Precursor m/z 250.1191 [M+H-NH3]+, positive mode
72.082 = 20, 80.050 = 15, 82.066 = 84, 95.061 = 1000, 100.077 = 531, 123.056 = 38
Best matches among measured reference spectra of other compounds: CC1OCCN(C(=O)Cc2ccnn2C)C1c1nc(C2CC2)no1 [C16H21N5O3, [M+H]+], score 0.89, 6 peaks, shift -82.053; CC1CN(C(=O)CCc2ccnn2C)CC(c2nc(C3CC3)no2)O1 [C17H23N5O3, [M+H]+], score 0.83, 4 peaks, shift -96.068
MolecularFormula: C12H18N4O3
Identify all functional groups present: amide; morpholine; pyrazole
Molecular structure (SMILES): C1(C(N)=O)C(C)OCCN1C(=O)Cc1cnn(C)c1
Substance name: (2R,3S)-2-methyl-4-[2-(1-methyl-1H-pyrazol-4-yl)acetyl]morpholine-3-carboxamide
Instrument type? Bruker timsTOF Pro 2
Which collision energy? 40 eV
CCS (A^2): 152.2
